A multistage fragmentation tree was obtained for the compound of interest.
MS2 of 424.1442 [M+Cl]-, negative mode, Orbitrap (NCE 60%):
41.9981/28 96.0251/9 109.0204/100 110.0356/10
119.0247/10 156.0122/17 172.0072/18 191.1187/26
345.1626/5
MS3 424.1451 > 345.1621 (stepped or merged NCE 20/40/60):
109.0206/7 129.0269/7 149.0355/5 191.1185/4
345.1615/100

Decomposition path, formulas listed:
C17H25ClF2N3O5- -(CH2ClNO)-> C16H23F2N2O4-
Assigned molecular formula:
C17H25F2N3O5
Structure, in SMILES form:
CCCC(CCC)C(=O)Nc1ccn(C2OC(CO)C(O)C2(F)F)c(=O)n1
